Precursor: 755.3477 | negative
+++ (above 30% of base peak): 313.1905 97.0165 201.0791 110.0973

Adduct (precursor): [M-H]-
Suggest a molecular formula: C42H52N4O7S
Give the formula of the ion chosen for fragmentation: C42H51N4O7S-
Fragment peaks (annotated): 110.0973 C7H12N-
How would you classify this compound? Peptidomimetics / Hybrid peptides
Compound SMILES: COc1ccc2cc(S(=O)(=O)NC(CC(=O)NC(Cc3ccc(CN4C(C)CCCC4C)cc3)C(=O)N(C)C(C)C)c3ccc4c(c3)OCO4)ccc2c1
MS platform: Orbitrap ID-X
Collision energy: NCE 60
